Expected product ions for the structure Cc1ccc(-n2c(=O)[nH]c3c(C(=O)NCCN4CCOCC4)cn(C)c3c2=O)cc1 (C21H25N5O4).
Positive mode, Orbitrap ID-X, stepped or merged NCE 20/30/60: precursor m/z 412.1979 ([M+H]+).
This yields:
167.0451 (20), 192.0766 (33), 236.0666 (15), 281.1398 (16), 282.0876 (8), 300.0980 (10), 325.1293 (100), 412.1976 (59)
